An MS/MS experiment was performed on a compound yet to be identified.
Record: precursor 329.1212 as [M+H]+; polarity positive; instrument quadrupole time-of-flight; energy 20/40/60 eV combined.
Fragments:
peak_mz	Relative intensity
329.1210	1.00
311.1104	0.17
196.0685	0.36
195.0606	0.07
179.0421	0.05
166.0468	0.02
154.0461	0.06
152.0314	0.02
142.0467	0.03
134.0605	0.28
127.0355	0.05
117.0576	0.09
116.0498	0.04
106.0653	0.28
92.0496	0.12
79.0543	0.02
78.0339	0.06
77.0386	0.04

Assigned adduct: [M+H]+. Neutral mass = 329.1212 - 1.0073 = 328.1139 Da.
Even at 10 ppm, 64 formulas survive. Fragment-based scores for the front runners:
C12H20N6OS2 -0.2 ppm, 100%
C17H14F2N4O +1.1 ppm, 100%
C12H12N10O2 -1.7 ppm, 100%
C11H16N6O6 +2.4 ppm, 100%
Coverage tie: C17H14F2N4O and C12H12N10O2. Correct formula C17H14F2N4O, mass error +1.1 ppm, RDBE 12.
What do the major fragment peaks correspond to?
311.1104 C17H13F2N4+, loss of water (H2O)
196.0685 C9H8F2N3+, loss of C8H7NO
179.0421 C9H5F2N2+, loss of C8H10N2O
134.0605 C8H8NO+, loss of C9H7F2N3
106.0653 C7H8N+, loss of C10H7F2N3O
92.0496 C6H6N+, loss of C11H9F2N3O
78.0339 C5H4N+, loss of C12H11F2N3O
Assigned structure C(=O)(CCc1cccnc1)Nc1cc(-c2cccc(F)c2F)n[nH]1; molecular formula C17H14F2N4O.
